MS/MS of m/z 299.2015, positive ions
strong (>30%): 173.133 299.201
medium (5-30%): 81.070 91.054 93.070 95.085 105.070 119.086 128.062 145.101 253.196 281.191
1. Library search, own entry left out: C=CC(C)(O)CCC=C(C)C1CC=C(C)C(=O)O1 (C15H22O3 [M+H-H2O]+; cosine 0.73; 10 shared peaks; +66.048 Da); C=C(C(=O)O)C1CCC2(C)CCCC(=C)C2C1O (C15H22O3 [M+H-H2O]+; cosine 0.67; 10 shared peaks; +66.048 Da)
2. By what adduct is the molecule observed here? [M+H-H2O]+
3. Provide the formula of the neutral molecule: C20H28O3
4. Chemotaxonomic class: Alcohols and polyols
5. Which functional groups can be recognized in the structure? ketone; alcohol; epoxide
6. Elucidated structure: C=C1C2=CC(O)C(C)C1(C)CCC(C)=CCCC1(C)OC1C2=O
7. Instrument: Orbitrap ID-X, MSn scans merged into one pseudo-MS2
8. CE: NCE 20/30/40/60 merged
